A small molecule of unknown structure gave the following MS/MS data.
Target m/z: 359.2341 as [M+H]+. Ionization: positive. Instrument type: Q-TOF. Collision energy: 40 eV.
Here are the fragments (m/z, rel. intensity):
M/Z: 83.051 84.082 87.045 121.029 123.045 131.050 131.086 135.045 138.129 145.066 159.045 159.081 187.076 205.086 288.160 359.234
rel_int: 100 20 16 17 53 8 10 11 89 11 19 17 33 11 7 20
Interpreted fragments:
138.129 C9H16N+, 123.045 C7H7O2+, 83.051 C5H7O+
What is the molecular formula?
C21H30N2O3
Rings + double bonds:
8
Structure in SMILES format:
O=C(NC1CCN(CC2CC2)CC1)c1ccccc1OCC1CCCO1
